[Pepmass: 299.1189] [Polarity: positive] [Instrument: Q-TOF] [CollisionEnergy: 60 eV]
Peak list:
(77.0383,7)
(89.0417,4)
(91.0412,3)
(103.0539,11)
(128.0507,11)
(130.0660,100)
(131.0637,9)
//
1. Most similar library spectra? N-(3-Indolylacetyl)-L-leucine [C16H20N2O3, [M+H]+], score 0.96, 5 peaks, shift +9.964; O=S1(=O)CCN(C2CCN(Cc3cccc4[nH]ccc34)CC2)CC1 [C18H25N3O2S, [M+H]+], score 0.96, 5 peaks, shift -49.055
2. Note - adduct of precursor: [M+H]+
3. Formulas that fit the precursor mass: C17H15FN2O2 (-0.4 ppm), C7H13F3N8O2 (+0.9 ppm), C9H17ClF2N6O (-1.4 ppm), C10H15FN8S (-2.7 ppm), C14H16F2N2O3 (-4.3 ppm); 38 CHNOPSFCl formulas within 10 ppm
4. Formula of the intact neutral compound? C17H15FN2O2
5. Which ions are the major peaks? 128.0507 C6H7FNO+, 77.0383 C6H5+
6. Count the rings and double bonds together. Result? 11
7. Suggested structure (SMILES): CN(Cc1cccc2[nH]ccc12)C(=O)c1cc(F)ccc1O
